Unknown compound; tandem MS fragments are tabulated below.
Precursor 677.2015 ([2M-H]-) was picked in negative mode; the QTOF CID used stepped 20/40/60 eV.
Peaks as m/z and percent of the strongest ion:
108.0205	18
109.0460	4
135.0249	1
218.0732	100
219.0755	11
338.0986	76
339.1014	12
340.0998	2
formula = C15H18FN3O3S
smiles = CCS(=O)(=O)CCn1ccc(NC(=O)Cc2cccc(F)c2)n1
